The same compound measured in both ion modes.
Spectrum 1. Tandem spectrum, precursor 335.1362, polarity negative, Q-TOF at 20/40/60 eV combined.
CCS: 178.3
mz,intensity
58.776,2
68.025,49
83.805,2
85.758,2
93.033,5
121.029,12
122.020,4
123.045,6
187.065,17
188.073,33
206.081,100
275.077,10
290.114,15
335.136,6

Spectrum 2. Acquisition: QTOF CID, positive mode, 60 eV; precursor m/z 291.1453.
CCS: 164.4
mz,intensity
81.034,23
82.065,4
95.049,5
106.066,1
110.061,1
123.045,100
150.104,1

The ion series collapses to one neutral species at 290.1380 from 335.1362 as [M+HCOO]-, 290.1380 from 291.1453 as [M+H]+.
formula: C14H18N4O3
fragments: from the [M+H]+ precursor, 123.045 C7H7O2+, 95.049 C6H7O+, 82.065 C5H8N+, 81.034 C5H5O+
smiles: Cc1cc(C(=O)N2CCC(O)(Cn3ccnn3)C2)c(C)o1
